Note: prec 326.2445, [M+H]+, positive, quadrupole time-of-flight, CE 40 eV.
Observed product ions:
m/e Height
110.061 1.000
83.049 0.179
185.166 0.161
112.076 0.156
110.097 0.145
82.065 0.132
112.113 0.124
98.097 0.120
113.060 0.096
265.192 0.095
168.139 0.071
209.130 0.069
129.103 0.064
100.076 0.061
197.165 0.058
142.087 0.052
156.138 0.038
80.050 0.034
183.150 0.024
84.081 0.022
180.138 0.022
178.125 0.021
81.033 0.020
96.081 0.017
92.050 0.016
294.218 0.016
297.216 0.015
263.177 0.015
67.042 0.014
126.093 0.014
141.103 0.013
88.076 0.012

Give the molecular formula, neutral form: C17H31N3O3. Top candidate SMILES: CCC1CN(C(=O)C2(COC)CCNC2)CC1N1CCOCC1.
